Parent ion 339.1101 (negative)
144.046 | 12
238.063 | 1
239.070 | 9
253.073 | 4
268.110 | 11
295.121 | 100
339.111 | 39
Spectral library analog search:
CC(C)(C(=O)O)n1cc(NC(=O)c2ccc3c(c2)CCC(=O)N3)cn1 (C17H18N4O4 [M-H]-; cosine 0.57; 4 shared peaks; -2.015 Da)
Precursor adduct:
[M-H]-
Formula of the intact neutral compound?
C17H16N4O4
What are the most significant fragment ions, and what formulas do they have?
295.121 C16H15N4O2-; 253.073 C13H9N4O2-; 144.046 C9H6NO-
Which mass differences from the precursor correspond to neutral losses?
CO2 (carbon dioxide) to 295.121
Number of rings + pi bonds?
12
Top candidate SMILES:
CC(C)(C(=O)O)n1cc(NC(=O)c2cc(O)nc3ccccc23)cn1
Which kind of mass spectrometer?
Bruker timsTOF Pro 2
Collision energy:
20 eV
CCS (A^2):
174.8
